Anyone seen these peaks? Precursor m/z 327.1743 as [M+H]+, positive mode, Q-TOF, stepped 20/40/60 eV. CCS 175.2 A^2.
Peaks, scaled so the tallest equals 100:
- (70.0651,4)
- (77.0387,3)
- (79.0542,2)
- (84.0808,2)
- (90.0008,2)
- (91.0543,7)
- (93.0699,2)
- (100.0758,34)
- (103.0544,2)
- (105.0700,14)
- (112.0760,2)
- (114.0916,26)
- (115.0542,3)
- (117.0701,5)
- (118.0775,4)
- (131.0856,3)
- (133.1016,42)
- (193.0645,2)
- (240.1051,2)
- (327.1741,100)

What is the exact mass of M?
326.1664
Which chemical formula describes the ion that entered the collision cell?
C16H27N2O3S+
What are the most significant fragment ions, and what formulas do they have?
133.1016 C10H13+, 114.0916 C6H12NO+, 100.0758 C5H10NO+
Give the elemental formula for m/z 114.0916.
C6H12NO+
Neutral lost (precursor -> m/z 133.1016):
C6H14N2O3S
What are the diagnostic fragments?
100.0758 = methylene-morpholinium; 77.0387 = phenyl
From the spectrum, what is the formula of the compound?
C16H26N2O3S
Note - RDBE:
5
Q: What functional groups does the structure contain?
tertiary amine; sulfonamide; benzene ring; morpholine
Write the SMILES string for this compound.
Cc1cc(C)c(C)c(S(=O)(=O)NCCN2CCOCC2)c1C
